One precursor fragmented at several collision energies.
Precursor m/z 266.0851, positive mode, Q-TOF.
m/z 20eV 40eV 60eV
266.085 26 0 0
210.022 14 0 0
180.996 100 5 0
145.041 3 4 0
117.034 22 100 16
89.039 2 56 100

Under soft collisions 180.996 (C8H5O3S+) leads; under hard collisions 89.039 (C7H5+) leads.
adduct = [M+H]+
fragments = 210.022 C9H8NO3S+, 180.996 C8H5O3S+, 117.034 C8H5O+, 89.039 C7H5+
formula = C13H15NO3S
smiles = c1ccc2ccoc2c1S(=O)(=O)N1CC(CC)C1
name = 1-(1-benzofuran-7-sulfonyl)-3-ethylazetidine
